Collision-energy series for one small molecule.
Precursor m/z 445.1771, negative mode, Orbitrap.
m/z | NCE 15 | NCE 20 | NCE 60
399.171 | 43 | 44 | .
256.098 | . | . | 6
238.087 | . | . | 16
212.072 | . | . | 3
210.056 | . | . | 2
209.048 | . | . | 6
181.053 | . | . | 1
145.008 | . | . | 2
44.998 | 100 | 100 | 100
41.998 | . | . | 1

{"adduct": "[M+HCOO]-", "fragments": "399.171 C25H23N2O3-; 238.087 C15H12NO2-", "formula": "C25H24N2O3", "smiles": "CCN1C(=O)c2ccccc2Oc2ccc(C(=O)NCC(C)c3ccccc3)cc21", "name": "10-ETHYL-11-OXO-N-(2-PHENYLPROPYL)-10,11-DIHYDRODIBENZO[B,F][1,4]OXAZEPINE-8-CARBOXAMIDE"}
